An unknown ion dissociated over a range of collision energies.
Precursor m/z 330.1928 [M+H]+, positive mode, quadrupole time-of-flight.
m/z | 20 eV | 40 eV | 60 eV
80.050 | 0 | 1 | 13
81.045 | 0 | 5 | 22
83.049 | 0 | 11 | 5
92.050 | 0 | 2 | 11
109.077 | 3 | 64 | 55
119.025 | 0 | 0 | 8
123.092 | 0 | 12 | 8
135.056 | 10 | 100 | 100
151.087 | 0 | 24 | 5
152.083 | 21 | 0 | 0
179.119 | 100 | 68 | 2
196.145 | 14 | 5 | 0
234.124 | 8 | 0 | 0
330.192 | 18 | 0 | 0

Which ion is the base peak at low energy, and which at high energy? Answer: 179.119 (C10H15N2O+) and 135.056 (C7H7N2O+), respectively.
Which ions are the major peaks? 196.145 C10H18N3O+, 179.119 C10H15N2O+, 152.083 C7H10N3O+, 151.087 C8H11N2O+, 135.056 C7H7N2O+, 123.092 C7H11N2+, 109.077 C6H9N2+, 92.050 C6H6N+
Assigned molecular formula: C17H23N5O2
Exam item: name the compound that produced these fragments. 3-[(2R,3S)-2-(1-ethyl-1H-pyrazol-4-yl)oxan-3-yl]-1-(5-methylpyridin-3-yl)urea
Please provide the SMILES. CCn1cc(C2OCCCC2NC(=O)Nc2cncc(C)c2)cn1
